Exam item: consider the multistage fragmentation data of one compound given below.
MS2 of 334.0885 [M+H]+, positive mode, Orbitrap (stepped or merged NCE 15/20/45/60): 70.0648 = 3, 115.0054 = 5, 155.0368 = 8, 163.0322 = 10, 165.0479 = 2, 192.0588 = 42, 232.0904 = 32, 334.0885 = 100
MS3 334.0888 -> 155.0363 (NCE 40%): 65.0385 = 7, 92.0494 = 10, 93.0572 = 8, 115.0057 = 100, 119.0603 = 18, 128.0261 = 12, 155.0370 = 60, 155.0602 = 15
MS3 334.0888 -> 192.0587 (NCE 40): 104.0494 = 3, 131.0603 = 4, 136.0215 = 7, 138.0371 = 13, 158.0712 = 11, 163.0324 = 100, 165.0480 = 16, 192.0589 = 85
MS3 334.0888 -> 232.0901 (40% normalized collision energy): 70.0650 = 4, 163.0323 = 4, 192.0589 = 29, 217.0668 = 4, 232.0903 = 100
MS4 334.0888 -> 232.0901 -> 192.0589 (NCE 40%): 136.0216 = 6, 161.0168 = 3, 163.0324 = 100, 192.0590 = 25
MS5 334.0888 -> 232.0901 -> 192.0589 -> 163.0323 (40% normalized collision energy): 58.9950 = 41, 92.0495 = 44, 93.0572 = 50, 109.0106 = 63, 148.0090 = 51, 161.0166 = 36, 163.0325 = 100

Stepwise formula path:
C15H17ClN5S+ -(C8H9N3S)-> C7H8ClN2+
C15H17ClN5S+ -(C6H7ClN2)-> C9H10N3S+
C15H17ClN5S+ -(C3H3ClN2)-> C12H14N3S+ -(C3H4)-> C9H10N3S+ -(CH3N)-> C8H7N2S+
{"formula": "C15H16ClN5S", "smiles": "c1(C)sc2ncnc(N3CC(Cn4cc(Cl)cn4)C3)c2c1C", "name": "4-chloro-1-[(1-{5,6-dimethylthieno[2,3-d]pyrimidin-4-yl}azetidin-3-yl)methyl]-1H-pyrazole"}
